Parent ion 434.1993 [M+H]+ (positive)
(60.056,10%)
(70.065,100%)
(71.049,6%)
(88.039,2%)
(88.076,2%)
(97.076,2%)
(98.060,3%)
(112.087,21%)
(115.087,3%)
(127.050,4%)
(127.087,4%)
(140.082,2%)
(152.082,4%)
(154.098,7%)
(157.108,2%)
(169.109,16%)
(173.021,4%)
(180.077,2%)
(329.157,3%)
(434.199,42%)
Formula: C15H27N7O8
Class: Organic acids and derivatives > Carboxylic acids and derivatives > Amino acids, peptides, and analogues
Groups: carboxylic acid, amide, alcohol, primary amine, guanidine
Smiles: N(CCCC(N)C(=O)NCC(=O)NC(CC(=O)O)C(=O)NC(CO)C(=O)O)=C(N)N
Name: Arg-gly-asp-ser
Instrument: Orbitrap ID-X, MSn scans merged into one pseudo-MS2
Collision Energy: merged NCE 15/20/40/45/60
